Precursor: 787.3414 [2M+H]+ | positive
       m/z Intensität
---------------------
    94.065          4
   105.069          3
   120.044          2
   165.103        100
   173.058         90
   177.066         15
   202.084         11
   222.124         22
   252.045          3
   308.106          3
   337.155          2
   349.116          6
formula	C20H22F3N3O2
fragments	222.124 C11H16N3O2+; 177.066 C9H9N2O2+; 165.103 C9H13N2O+
rdbe	10
smiles	CCNC(=O)c1cccc(NC(=O)CNC(c2ccc(C)cc2)C(F)(F)F)c1
instrument	Bruker timsTOF Pro 2
collision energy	60 eV
ccs	280.3
